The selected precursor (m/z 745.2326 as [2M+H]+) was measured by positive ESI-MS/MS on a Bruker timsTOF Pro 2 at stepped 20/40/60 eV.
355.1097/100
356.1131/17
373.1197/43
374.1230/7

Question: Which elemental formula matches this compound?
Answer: C19H17FN2O5
